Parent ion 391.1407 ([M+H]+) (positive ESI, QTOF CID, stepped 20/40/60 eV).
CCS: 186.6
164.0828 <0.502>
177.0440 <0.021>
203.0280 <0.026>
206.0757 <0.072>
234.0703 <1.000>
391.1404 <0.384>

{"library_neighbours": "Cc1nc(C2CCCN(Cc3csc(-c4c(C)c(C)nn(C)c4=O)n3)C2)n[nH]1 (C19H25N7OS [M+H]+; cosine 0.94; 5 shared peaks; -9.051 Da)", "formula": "C19H20F2N4OS", "groups": "tertiary amine, benzene ring, thiazole, aryl fluoride", "smiles": "Cc1nn(C)c(=O)c(-c2nc(CN(C)Cc3c(F)cccc3F)cs2)c1C"}
